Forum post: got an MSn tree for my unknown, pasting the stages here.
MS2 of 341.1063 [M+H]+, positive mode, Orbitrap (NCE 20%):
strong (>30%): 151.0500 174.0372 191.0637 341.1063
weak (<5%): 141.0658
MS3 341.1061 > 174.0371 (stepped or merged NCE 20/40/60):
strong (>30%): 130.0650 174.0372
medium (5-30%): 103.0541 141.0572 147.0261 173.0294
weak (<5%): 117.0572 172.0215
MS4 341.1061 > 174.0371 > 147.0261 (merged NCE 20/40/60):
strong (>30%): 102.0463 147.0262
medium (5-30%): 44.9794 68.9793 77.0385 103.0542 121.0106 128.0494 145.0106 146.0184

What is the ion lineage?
C17H17N4O2S+ -(C7H9N3O2)-> C10H8NS+ -(CHN)-> C9H7S+
FORMULA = C17H16N4O2S
SMILES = Cc1cc(=O)n(CC(=O)NCc2cccnc2-c2cccs2)cn1
